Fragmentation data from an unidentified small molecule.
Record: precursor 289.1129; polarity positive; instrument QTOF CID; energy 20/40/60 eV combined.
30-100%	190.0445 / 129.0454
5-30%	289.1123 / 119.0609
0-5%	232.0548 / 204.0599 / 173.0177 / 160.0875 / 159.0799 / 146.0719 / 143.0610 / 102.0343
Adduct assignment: [M+H]+
Neutral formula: C14H16N4OS
Write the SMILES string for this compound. n1c(CSCC(=O)NCC=C)nc(N)c2ccccc12
Compound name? 2-{[(4-aminoquinazolin-2-yl)methyl]sulfanyl}-N-(prop-2-en-1-yl)acetamide
